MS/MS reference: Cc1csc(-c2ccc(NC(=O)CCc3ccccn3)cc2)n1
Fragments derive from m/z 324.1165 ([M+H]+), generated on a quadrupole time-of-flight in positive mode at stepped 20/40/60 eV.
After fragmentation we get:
78.034 11
106.065 64
117.058 3
134.061 100
191.063 3
324.116 5
CCS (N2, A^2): 185.1
